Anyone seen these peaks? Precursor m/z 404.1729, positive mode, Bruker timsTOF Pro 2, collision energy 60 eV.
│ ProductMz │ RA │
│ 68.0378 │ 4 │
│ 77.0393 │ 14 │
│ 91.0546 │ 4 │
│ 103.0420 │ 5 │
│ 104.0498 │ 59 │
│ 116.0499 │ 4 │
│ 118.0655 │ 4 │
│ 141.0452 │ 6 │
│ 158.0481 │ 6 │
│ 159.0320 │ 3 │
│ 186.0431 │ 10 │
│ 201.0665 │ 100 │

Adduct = [M+H]+
Formula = C22H21N5O3
Smiles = COc1cn(-c2ccccc2)nc1C(=O)Nc1cccc(OCCn2ccnc2)c1
